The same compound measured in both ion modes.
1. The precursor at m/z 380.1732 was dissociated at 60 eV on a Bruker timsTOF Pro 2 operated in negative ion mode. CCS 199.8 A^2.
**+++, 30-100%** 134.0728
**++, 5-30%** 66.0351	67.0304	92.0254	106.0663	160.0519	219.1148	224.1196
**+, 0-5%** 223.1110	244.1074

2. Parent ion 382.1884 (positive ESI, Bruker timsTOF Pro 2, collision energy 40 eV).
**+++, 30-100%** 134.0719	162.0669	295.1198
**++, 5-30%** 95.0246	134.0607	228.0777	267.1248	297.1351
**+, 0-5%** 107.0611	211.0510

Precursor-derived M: 381.1805 from 380.1732 as [M-H]-, 381.1811 from 382.1884 as [M+H]+.
FORMULA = C20H23N5O3
FRAGMENTS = from the [M-H]- precursor, 224.1196 C14H14N3-, 160.0519 C8H6N3O-, 134.0728 C7H8N3-, 106.0663 C7H8N-, 92.0254 C4H2N3-
SMILES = Cc1ccc(NC(=O)c2cnc(C3CC3)nc2N)cc1C(=O)N1CCOCC1
